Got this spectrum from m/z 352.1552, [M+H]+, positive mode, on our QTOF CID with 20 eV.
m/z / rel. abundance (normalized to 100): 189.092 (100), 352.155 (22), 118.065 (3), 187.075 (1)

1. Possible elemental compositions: C15H27Cl2N3O2 (-0.3 ppm), C21H21NO4 (+2.5 ppm), C13H23ClF5N3 (-6.1 ppm); 58 CHNOPSFCl formulas within 10 ppm
2. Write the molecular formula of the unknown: C21H21NO4
3. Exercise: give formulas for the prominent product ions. 189.092 C12H13O2+, 118.065 C8H8N+
4. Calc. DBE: 12
5. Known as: 1-[4-(oxan-4-yl)benzoyl]-2,3-dihydro-1H-indole-3-carboxylic acid
6. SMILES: O=C(O)C1CN(C(=O)c2ccc(C3CCOCC3)cc2)c2ccccc21
